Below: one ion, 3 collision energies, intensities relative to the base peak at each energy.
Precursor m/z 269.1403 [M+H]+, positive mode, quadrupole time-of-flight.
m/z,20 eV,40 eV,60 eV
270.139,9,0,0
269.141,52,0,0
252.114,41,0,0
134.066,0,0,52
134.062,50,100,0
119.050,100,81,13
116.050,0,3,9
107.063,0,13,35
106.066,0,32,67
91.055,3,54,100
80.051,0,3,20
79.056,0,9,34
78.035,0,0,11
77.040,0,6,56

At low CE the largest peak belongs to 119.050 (C8H7O+); by high CE, 91.055 (C7H7+) is largest.
Fragments	252.114 C15H14N3O+, 134.062 C8H8NO+, 119.050 C8H7O+, 107.063 C6H7N2+, 106.066 C7H8N+, 91.055 C7H7+, 79.056 C6H7+, 78.035 C5H4N+
Formula	C15H16N4O
Smiles	NC(=O)c1cccc(CN2CCc3cncnc3C2)c1
